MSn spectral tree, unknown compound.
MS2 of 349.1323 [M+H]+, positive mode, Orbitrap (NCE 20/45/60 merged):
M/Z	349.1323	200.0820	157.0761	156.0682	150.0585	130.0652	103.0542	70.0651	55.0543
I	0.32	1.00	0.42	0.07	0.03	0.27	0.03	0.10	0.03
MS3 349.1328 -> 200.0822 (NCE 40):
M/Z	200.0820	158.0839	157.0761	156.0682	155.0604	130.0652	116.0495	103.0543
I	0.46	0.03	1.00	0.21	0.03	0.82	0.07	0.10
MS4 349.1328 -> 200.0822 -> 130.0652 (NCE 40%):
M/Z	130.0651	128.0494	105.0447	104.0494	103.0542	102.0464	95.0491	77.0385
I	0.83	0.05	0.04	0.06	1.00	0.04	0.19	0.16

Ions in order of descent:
C16H21N4O3S+ -(C5H11NO2S)-> C11H10N3O+
- Best-fit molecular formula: C16H20N4O3S
- Best-matching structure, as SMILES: S1(=O)(=O)CCC(N(C)C(=O)NCc2ccccc2-n2ccnc2)C1
